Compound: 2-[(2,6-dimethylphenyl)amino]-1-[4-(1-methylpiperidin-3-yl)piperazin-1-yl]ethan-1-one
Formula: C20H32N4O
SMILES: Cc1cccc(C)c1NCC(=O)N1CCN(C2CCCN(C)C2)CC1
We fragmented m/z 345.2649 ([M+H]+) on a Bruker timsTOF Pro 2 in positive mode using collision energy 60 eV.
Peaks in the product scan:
above 30% of base peak:
98.0966 [C6H12N+]
5-30%:
70.0659 [C4H8N+], 134.0971 [C9H12N+]
below 5%:
79.0540 [C6H7+], 96.0812 [C6H10N+], 105.0695 [C8H9+]
CCS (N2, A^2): 176.9
